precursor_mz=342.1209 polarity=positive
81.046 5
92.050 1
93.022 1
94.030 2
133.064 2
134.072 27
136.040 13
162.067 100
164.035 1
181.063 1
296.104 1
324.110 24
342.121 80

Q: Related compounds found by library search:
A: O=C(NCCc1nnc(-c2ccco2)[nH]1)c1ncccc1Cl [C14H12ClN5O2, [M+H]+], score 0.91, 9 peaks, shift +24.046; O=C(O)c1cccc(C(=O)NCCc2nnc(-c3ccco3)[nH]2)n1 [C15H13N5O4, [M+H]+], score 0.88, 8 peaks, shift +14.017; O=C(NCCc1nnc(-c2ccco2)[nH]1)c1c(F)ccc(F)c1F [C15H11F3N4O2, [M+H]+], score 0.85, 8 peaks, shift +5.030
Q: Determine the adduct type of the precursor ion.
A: [M+H]+
Q: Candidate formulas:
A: C17H11N9 (-0.3 ppm), C9H20F4N3O4P (+2.5 ppm), C16H15N5O4 (+3.6 ppm), C11H21FN3O6P (-4.6 ppm), C13H25ClFN3S2 (-7.7 ppm); 62 CHNOPSFCl formulas within 10 ppm
Q: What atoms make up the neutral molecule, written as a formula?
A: C16H15N5O4
Q: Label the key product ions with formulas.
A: 324.110 C16H14N5O3+; 162.067 C8H8N3O+; 136.040 C7H6NO2+; 134.072 C7H8N3+; 81.046 C4H5N2+
Q: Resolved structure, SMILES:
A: COC(=O)c1ccc(C(=O)NCCc2nnc(-c3ccco3)[nH]2)nc1
Q: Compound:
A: methyl 6-({2-[5-(furan-2-yl)-4H-1,2,4-triazol-3-yl]ethyl}carbamoyl)pyridine-3-carboxylate
Q: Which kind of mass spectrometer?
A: Bruker timsTOF Pro 2
Q: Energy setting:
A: 20/40/60 eV combined
